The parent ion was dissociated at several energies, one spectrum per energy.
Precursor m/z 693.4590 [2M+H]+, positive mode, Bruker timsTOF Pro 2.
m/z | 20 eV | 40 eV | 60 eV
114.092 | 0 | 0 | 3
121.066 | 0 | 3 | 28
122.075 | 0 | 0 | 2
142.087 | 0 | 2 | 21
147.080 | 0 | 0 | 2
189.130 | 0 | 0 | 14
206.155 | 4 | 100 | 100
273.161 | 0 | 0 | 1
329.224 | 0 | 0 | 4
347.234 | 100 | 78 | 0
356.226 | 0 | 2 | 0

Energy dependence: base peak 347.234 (C20H31N2O3+) at low CE -> 206.155 (C13H20NO+) at high CE.
Fragments: 347.234 C20H31N2O3+, 206.155 C13H20NO+, 142.087 C7H12NO2+, 121.066 C8H9O+
Formula: C20H30N2O3
Smiles: COc1ccc(C2CCCCCN2C(=O)CNC(=O)C(C)(C)C)cc1
